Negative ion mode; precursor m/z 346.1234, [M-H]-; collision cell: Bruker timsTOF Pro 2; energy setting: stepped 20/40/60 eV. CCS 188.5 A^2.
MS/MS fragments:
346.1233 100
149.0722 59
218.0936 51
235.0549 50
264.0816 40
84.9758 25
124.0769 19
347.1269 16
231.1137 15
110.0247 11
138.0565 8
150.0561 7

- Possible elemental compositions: C17H18F5NO (-0.5 ppm), C17H21N3O3S (+0.9 ppm), C14H22FN3O4S (-2.4 ppm), C11H23F2N3O5S (-5.7 ppm); 70 CHNOPSFCl formulas within 10 ppm
- Neutral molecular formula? C17H21N3O3S
- Major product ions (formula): 264.0816 C12H14N3O2S-; 235.0549 C11H11N2O2S-; 218.0936 C11H12N3O2-; 149.0722 C8H9N2O-; 84.9758 C3HOS-
- Structure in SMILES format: NC(=O)Cc1ccc(NC(=O)C2CSCN2C(=O)C2CCC2)cc1
- Substance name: N-[4-(carbamoylmethyl)phenyl]-3-cyclobutanecarbonyl-1,3-thiazolidine-4-carboxamide
